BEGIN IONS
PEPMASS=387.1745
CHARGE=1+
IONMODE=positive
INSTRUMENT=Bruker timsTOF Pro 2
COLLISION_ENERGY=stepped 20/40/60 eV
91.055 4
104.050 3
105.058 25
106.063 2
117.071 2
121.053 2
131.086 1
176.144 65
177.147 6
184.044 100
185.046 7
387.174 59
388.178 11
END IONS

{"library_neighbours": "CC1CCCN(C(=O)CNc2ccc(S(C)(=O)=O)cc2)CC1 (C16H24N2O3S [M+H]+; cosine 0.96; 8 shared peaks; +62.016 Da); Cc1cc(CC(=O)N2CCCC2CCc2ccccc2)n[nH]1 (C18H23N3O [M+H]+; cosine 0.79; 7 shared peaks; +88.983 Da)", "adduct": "[M+H]+", "formula": "C21H26N2O3S", "precursor_ion": "C21H27N2O3S+", "smiles": "c1cc(S(C)(=O)=O)ccc1NCC(=O)N1CCC(Cc2ccccc2)CC1"}
